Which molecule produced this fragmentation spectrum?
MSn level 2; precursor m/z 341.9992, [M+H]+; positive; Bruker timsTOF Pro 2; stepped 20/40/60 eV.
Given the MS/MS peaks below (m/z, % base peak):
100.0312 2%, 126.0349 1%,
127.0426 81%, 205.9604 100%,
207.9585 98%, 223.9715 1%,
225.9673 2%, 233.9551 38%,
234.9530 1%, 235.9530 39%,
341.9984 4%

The [M+H]+ assignment implies a neutral mass of 341.9992 - 1.0073 = 340.9919 Da.
Elemental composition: C14H8BrN5O, +2.1 ppm, RDBE 13.
MS2 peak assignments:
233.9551 C10H5BrNO+, loss of C4H4N4
205.9604 C9H5BrN+, loss of C5H4N4O
127.0426 C9H5N+, loss of C5H4BrN4O
Substructure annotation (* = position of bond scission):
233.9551 *C(=O)c1nc2ccccc2cc1Br
205.9604 *c1nc2ccccc2cc1Br
127.0426 *c1cc2ccccc2nc1*
Structure: N#Cc1cn[nH]c1NC(=O)c1nc2ccccc2cc1Br (C14H8BrN5O).
